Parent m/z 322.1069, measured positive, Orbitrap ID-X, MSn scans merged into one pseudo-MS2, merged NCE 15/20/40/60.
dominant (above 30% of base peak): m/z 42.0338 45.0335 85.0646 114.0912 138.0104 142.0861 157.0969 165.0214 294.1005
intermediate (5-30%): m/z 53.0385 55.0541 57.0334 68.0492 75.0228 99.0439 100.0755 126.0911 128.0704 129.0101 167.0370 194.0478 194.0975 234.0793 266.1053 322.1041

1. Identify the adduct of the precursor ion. [M+H]+
2. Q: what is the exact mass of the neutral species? 321.0993
3. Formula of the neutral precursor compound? C14H16ClN5O2
4. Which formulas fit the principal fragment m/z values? 142.0861 C7H12NO2+, 85.0646 C5H9O+, 45.0335 C2H5O+
5. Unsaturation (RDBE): 9
6. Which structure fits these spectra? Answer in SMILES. O(C)C1(C)CN(C(=O)Cn2nnc(-c3ccc(Cl)cc3)n2)C1
7. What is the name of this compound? 2-[5-(4-chlorophenyl)-2H-1,2,3,4-tetrazol-2-yl]-1-(3-methoxy-3-methylazetidin-1-yl)ethan-1-one
